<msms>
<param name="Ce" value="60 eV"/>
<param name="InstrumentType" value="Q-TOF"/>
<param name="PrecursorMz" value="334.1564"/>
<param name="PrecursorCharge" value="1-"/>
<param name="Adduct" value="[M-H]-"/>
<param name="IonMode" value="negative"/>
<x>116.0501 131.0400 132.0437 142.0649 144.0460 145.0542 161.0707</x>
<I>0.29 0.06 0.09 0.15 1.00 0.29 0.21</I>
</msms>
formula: C20H21N3O2
rdbe: 12
smiles: c1ccc(C2CC2CNC(=O)NCc2ccc3c(c2)CC(=O)N3)cc1
